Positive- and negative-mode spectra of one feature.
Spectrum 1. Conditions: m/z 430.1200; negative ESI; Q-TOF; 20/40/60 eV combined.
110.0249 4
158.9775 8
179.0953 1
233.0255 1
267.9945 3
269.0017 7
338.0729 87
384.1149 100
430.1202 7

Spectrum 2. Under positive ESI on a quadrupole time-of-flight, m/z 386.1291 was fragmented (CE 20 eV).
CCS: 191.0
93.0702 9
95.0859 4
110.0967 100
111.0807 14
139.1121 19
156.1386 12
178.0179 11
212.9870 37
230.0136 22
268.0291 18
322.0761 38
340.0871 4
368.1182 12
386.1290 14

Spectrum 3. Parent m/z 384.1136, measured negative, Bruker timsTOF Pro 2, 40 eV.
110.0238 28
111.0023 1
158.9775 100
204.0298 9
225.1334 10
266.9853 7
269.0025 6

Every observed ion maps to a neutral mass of 385.1218 from 430.1200 as [M+HCOO]-, 385.1218 from 386.1291 as [M+H]+, 385.1209 from 384.1136 as [M-H]-.
Give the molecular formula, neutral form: C19H25Cl2NO3
Propose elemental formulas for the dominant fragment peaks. from the [M+H]+ precursor, 322.0761 C17H18Cl2NO+; 230.0136 C10H10Cl2NO+; 212.9870 C10H7Cl2O+; 139.1121 C9H15O+; 110.0967 C7H12N+
Enter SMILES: CCOC1CC(O)(CNC(=O)C2CC2c2cccc(Cl)c2Cl)C1(C)C
